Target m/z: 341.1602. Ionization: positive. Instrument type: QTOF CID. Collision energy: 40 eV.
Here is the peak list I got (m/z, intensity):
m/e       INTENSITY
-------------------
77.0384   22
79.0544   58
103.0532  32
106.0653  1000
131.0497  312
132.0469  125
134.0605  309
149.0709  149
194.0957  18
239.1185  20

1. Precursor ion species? [M+H]+
2. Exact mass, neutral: 340.1535
3. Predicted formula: C18H20N4O3
4. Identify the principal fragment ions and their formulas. 134.0605 C8H8NO+; 131.0497 C9H7O+; 106.0653 C7H8N+
5. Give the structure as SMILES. NC(=O)NC(CC(=O)NC(C(N)=O)c1ccccc1)c1ccccc1
